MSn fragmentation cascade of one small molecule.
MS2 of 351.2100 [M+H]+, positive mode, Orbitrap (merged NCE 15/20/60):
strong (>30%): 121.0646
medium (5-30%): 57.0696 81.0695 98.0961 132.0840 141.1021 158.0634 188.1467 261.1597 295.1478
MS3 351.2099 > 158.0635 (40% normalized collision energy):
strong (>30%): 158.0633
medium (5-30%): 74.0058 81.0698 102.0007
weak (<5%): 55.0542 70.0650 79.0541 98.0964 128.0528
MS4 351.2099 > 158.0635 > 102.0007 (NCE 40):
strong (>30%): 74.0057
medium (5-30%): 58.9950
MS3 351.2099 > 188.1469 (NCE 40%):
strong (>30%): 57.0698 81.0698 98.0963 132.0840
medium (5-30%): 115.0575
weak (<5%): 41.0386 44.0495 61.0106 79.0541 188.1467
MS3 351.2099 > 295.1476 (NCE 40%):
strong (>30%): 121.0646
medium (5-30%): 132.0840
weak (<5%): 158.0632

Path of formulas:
C19H31N2O2S+ -(C12H19NO)-> C7H12NOS+ -(C4H8)-> C3H4NOS+
C19H31N2O2S+ -(C9H9NO2)-> C10H22NS+
C19H31N2O2S+ -(C4H8)-> C15H23N2O2S+
Q: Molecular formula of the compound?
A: C19H30N2O2S
Q: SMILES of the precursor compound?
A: C(NC(=O)N1CCCCC1CSC(C)(C)C)c1ccc(OC)cc1
